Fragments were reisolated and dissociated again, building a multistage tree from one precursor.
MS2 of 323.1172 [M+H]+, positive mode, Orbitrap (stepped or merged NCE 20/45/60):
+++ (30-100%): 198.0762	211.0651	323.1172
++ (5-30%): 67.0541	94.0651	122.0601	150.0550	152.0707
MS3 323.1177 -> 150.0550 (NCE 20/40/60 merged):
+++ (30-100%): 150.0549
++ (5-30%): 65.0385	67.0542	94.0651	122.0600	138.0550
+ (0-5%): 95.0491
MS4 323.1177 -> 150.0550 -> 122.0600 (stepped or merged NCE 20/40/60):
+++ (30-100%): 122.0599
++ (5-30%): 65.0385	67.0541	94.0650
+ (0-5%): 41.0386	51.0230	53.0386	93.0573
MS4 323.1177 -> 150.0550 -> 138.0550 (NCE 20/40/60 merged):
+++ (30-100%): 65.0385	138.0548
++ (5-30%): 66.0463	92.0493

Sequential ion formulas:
C14H19N4O3S+ -(C6H11N3OS)-> C8H8NO2+ -(CO)-> C7H8NO+
C14H19N4O3S+ -(C6H11N3OS)-> C8H8NO2+ -(C)-> C7H8NO2+
Formula: C14H18N4O3S
Name: 2-(oxan-4-yl)-N-(5-propyl-1,3,4-thiadiazol-2-yl)-1,3-oxazole-4-carboxamide
Smiles: CCCc1nnc(NC(=O)c2coc(C3CCOCC3)n2)s1
